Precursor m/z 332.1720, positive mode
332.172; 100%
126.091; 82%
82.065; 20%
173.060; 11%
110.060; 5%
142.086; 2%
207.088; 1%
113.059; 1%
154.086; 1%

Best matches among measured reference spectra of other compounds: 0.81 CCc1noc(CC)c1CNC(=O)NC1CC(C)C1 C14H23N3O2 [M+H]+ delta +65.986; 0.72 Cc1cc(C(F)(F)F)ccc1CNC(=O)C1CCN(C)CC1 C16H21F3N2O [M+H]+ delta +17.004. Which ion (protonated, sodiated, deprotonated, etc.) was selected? [M+H]+. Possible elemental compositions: C16H21N5O3 (+0.9 ppm), C12H26FNO8 (+1.4 ppm), C14H23F2N5S (+1.5 ppm), C13H25ClF3N3O (+2.7 ppm), C13H28ClF2N3S (-4.0 ppm); 19 CHNOPSFCl formulas within 5 ppm. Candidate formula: C16H21N5O3. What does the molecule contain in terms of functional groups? amide; secondary amine; pyridine; pyrrolidine; pyrimidine. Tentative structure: Cn1c(=O)c2cc(NC(=O)CCC3CCNC3)cnc2n(C)c1=O. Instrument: Orbitrap ID-X. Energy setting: 20% (normalized).
